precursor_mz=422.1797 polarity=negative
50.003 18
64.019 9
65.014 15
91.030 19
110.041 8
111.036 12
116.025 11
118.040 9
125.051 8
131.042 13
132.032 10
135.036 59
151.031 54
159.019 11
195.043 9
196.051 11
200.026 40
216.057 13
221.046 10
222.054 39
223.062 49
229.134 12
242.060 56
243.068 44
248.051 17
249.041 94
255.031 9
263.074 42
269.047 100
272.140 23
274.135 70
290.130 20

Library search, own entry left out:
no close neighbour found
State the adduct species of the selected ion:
[M-H]-
Which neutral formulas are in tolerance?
C16H29F4NO7 (-2.5 ppm), C26H22FN5 (+2.5 ppm), C20H24F3N5O2 (-2.9 ppm), C11H26F4N9O2P (-3.2 ppm), C16H29N3O10 (+4.0 ppm); 55 CHNOPSFCl formulas within 5 ppm
What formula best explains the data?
C20H24F3N5O2
Compute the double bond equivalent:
10
Assigned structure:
CC1CCCCN1CC(=O)Nc1ccc(F)c(NC(=O)c2cnn(C)c2C(F)F)c1
Instrument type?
Orbitrap ID-X
CE:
NCE 60
